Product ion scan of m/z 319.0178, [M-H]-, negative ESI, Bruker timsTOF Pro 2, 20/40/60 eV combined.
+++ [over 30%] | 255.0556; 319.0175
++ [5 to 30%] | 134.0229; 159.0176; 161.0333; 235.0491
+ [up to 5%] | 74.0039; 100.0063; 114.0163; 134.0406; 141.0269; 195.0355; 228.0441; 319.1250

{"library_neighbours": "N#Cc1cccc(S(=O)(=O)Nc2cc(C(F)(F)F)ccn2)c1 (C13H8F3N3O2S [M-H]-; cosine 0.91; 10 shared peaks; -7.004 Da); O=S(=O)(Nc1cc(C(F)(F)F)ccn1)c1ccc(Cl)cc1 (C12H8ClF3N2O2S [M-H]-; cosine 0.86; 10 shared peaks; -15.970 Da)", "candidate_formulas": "C20H4F4 (+0.5 ppm), C11H11Cl2FN4O2 (+2.4 ppm), C12H8F4N2O2S (+2.5 ppm), C14H9FN2O4S (-5.1 ppm), C12H5F5N2O3 (+9.5 ppm); 95 CHNOPSFCl formulas within 10 ppm", "formula": "C12H8F4N2O2S", "groups": "sulfonamide, benzene ring, pyridine, trifluoromethyl, aryl fluoride", "smiles": "O=S(=O)(Nc1cc(C(F)(F)F)ccn1)c1cccc(F)c1"}
